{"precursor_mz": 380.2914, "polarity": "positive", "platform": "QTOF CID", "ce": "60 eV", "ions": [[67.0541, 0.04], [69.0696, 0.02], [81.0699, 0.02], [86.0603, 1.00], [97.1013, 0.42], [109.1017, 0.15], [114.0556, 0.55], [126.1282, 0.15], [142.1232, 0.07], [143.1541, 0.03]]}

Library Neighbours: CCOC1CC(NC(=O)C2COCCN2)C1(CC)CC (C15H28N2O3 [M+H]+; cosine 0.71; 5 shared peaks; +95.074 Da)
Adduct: [M+H]+
Neutral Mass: 379.2835
Formula: C21H37N3O3
Precursor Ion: C21H38N3O3+
Fragments: 142.1232 C8H16NO+; 126.1282 C8H16N+; 114.0556 C5H8NO2+; 109.1017 C8H13+; 97.1013 C7H13+; 86.0603 C4H8NO+; 67.0541 C5H7+
Rdbe: 5
Smiles: CC(=O)N(C)CC(=O)NCC1CCC(CNC(=O)C2CCC(C)CC2)CC1
